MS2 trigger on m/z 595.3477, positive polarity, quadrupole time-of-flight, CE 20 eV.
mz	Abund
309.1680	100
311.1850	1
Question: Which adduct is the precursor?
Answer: [2M+Na]+
Question: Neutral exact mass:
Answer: 286.1794
Question: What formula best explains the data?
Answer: C16H22N4O
